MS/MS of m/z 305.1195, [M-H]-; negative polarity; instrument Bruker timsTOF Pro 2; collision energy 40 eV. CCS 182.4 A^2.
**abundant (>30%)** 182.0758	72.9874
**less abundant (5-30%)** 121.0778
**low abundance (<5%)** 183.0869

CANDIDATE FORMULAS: C13H18N6OS (+1.6 ppm), C10H16F6N4 (-3.7 ppm), C18H15FN4 (-4.2 ppm), C10H16F2N6O3 (+5.2 ppm), C7H20F2N6O3S (-5.8 ppm); 39 CHNOPSFCl formulas within 10 ppm
FORMULA: C13H18N6OS
SMILES: Cn1cc(NC(=O)Nc2nnc(CC3CCCC3)s2)cn1
NAME: 1-[5-(cyclopentylmethyl)-1,3,4-thiadiazol-2-yl]-3-(1-methyl-1H-pyrazol-4-yl)urea
